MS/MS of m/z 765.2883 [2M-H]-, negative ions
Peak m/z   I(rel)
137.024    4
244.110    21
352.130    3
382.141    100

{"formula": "C20H21N3O5", "rdbe": "12", "groups": "amide, lactam, aniline nitrogen, benzene ring", "smiles": "CC1C(=O)Nc2cc(C(=O)NCCOc3ccc4c(c3)OCO4)ccc2N1C", "instrument": "Bruker timsTOF Pro 2", "collision_energy": "20/40/60 eV combined", "ccs": "266.1"}
